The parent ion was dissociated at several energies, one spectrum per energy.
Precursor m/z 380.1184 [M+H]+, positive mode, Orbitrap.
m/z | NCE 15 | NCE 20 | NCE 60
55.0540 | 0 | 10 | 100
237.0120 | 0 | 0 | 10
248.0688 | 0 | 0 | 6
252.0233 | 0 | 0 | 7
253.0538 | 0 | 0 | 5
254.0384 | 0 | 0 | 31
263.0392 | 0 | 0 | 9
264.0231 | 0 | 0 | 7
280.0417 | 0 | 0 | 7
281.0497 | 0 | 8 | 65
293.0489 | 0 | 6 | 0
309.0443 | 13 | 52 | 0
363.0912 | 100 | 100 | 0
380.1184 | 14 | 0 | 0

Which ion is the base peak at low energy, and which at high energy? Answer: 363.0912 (C19H15N4O2S+) and 55.0540 (C4H7+), respectively.
{"fragments": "363.0912 C19H15N4O2S+; 309.0443 C15H9N4O2S+; 281.0497 C14H9N4OS+; 55.0540 C4H7+", "formula": "C19H17N5O2S", "name": "BAY 60-6583", "smiles": "c1(N)nc(SCC(N)=O)c(C#N)c(-c2ccc(OCC3CC3)cc2)c1C#N"}
